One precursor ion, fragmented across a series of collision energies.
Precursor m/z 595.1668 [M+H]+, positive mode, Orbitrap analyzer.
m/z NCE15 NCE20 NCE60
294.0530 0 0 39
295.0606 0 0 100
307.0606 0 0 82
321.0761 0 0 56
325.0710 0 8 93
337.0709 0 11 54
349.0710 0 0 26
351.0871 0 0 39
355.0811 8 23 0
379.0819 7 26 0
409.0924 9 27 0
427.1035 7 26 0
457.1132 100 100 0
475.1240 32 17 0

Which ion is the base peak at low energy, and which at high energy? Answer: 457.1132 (C23H21O10+) and 295.0606 (C17H11O5+), respectively.
1. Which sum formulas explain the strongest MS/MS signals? 475.1240 C23H23O11+; 457.1132 C23H21O10+; 427.1035 C22H19O9+; 409.0924 C22H17O8+; 379.0819 C21H15O7+; 355.0811 C19H15O7+; 351.0871 C20H15O6+; 349.0710 C20H13O6+
2. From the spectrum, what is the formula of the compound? C27H30O15
3. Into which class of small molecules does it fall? Phenylpropanoids and polyketides > Isoflavonoids > Isoflavonoid C-glycosides
4. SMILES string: O=c1c(-c2ccc(O)cc2)coc2c(C3OC(CO)C(O)C(O)C3O)c(O)c(C3OC(CO)C(O)C(O)C3O)c(O)c12
5. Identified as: Paniculatin
